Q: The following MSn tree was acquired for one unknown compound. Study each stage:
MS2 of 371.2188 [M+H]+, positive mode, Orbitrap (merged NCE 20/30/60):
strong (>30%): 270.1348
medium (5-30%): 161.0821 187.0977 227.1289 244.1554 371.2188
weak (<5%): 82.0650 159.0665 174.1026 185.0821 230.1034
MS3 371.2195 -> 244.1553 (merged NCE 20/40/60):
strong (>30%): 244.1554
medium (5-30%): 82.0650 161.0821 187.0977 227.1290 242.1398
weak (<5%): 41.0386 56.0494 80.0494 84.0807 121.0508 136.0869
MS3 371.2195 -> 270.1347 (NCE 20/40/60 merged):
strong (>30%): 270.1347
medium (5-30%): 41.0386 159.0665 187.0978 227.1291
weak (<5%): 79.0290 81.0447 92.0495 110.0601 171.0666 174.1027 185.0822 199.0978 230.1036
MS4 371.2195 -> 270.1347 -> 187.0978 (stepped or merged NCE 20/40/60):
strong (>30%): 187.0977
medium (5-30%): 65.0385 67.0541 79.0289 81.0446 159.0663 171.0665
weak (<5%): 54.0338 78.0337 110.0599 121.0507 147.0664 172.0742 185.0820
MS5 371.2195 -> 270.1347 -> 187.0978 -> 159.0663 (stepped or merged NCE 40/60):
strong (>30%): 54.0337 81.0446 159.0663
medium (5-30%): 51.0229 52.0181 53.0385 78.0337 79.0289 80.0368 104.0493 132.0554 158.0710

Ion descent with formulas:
C19H27N6O2+ -(C6H9NO2)-> C13H18N5+
C19H27N6O2+ -(C5H11NO)-> C14H16N5O+ -(C4H5NO)-> C10H11N4+ -(C2H4)-> C8H7N4+
- Which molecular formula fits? C19H26N6O2
- Structural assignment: O=C(NC1CCOCC1)N1CCC(c2nnc3ccc(C4CC4)nn23)CC1
